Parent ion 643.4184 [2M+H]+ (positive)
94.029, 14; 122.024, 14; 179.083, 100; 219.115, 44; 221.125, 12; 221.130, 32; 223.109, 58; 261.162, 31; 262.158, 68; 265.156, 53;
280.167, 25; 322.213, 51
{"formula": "C17H27N3O3", "precursor_ion": "C34H55N6O6+", "fragments": "322.213 C17H28N3O3+; 265.156 C14H21N2O3+; 179.083 C9H11N2O2+", "groups": "amide; alcohol; tertiary amine; pyridine; piperazine", "smiles": "CC(C)Oc1cccnc1C(=O)N1CC(C)N(CCO)C(C)C1", "name": "2-[(2R,6S)-2,6-dimethyl-4-[3-(propan-2-yloxy)pyridine-2-carbonyl]piperazin-1-yl]ethan-1-ol", "instrument": "Bruker timsTOF Pro 2", "collision_energy": "60 eV", "ccs": "255.5"}
